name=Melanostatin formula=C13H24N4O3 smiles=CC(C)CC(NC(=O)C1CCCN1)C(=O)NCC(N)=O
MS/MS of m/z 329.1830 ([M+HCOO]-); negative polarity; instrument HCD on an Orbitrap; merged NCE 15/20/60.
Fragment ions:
41.9981:8 CNO-
44.9977:7
73.0402:7 C2H5N2O-
113.0716:6 C5H9N2O-
151.0871:3 C8H11N2O-
168.1138:2 C8H14N3O-
265.1656:5 C13H21N4O2-
283.1764:100 C13H23N4O3-
